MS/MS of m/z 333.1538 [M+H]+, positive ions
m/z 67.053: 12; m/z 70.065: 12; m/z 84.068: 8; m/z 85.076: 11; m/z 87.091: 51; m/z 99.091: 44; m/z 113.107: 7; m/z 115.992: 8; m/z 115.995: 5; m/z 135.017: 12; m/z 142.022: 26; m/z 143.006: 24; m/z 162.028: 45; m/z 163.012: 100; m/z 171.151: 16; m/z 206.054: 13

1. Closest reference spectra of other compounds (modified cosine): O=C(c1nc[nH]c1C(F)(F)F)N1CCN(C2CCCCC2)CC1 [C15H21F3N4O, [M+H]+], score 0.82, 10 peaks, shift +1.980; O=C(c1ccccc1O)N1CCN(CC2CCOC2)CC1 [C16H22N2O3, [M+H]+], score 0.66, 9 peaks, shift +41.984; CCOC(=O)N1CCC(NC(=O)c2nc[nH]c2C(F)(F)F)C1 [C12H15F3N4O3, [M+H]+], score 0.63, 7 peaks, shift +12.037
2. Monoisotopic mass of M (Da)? 332.1460
3. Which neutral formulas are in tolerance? C9H25N4O7P (+1.3 ppm), C14H19F3N4O2 (+1.5 ppm), C14H22F2N4OS (-5.2 ppm), C16H26ClFN2S (-7.2 ppm), C13H21FN4O5 (-9.3 ppm); 51 CHNOPSFCl formulas within 10 ppm
4. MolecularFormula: C14H19F3N4O2
5. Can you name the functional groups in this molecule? amide, tertiary amine, piperazine, imidazole, trifluoromethyl
6. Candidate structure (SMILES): O=C(c1nc[nH]c1C(F)(F)F)N1CCN(C2CCOCC2)CC1
7. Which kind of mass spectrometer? Bruker timsTOF Pro 2
8. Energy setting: 60 eV
9. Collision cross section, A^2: 175.1
